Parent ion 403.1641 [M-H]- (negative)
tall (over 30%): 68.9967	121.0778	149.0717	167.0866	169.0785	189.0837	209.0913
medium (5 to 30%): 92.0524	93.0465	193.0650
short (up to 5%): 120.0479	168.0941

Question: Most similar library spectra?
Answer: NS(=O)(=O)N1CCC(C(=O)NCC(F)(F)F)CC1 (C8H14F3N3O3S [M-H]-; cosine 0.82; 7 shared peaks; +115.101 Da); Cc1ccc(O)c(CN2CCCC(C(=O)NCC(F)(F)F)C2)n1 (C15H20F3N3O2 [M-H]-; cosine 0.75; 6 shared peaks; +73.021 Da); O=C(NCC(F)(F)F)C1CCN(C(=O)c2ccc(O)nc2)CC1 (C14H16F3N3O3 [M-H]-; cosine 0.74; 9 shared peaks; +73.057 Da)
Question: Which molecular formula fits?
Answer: C22H23F3N2O2
Question: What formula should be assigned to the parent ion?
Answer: C22H22F3N2O2-
Question: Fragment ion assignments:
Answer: 209.0913 C8H12F3N2O-, 193.0650 C14H9O-, 169.0785 C8H10FN2O-, 168.0941 C13H12-, 167.0866 C13H11-, 149.0717 C8H9N2O-, 68.9967 CF3-
Question: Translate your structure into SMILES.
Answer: c1cccc(-c2ccc(CC(=O)N3CCC(C(=O)NCC(F)(F)F)CC3)cc2)c1
Question: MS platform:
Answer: Bruker timsTOF Pro 2
Question: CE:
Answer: 60 eV
Question: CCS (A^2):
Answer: 205.1
